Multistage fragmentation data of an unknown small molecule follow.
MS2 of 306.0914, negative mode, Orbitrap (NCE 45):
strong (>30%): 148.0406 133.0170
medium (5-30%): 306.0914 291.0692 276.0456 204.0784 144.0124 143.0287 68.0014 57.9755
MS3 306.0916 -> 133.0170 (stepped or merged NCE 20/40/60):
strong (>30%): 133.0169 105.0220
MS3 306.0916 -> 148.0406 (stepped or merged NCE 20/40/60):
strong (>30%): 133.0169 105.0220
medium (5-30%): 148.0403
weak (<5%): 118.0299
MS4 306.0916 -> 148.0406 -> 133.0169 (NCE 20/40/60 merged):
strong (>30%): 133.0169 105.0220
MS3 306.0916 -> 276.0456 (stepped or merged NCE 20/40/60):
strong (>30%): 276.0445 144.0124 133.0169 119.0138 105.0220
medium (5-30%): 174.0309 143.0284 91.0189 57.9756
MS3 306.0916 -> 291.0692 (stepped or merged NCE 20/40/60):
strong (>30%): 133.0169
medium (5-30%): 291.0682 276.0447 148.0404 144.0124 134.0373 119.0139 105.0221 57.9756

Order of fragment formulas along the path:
C14H16N3O3S- -(C6H10N2OS)-> C8H6NO2- -(CH3)-> C7H3NO2-
C14H16N3O3S- -(C2H6)-> C12H10N3O3S-
C14H16N3O3S- -(CH3)-> C13H13N3O3S-
adduct: [M-H]-
formula: C14H17N3O3S
smiles: COc1ccc(C=NNC2=NC(=O)C(C)(C)S2)cc1OC
